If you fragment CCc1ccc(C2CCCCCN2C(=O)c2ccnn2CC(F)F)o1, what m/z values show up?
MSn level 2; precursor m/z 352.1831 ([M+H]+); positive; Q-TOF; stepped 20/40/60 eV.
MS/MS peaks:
109.065:16[C7H9O+] 119.025:3[C6H3N2O+] 139.031:28[C6H4FN2O+] 159.037:49[C6H5F2N2O+] 177.128:28 242.111:8[C11H14F2N3O+] 256.126:6[C12H16F2N3O+] 352.184:100[C18H24F2N3O2+]
